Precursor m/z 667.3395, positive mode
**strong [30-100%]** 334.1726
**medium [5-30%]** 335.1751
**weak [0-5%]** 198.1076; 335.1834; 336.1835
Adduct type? [2M+H]+
Monoisotopic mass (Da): 333.1653
Top-ranked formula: C18H21F2N3O
Canonical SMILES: c1(F)c(F)cccc1C1CCN(C(=O)Cc2c(C)n[nH]c2C)CC1
Which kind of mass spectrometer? Bruker timsTOF Pro 2
Collision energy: 40 eV
Collision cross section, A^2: 269.0
